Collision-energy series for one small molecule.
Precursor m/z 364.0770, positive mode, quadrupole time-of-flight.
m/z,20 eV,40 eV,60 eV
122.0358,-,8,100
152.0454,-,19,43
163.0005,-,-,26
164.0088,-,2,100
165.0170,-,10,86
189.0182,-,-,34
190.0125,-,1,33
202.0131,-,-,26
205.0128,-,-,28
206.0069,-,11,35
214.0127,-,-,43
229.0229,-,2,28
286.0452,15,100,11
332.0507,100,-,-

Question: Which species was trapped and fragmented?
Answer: [M+H]+
Question: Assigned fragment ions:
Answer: 332.0507 C15H11FN3O3S+, 286.0452 C14H9FN3OS+, 206.0069 C10H5FNOS+, 205.0128 C11H6FOS+, 190.0125 C10H5FNS+, 165.0170 C9H6FS+, 163.0005 C9H4FS+, 152.0454 C6H6N3O2+
Question: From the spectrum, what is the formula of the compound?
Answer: C16H14FN3O4S
Question: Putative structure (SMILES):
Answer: COCc1c(C(=O)Nc2ccn(CC(=O)O)n2)sc2cccc(F)c12
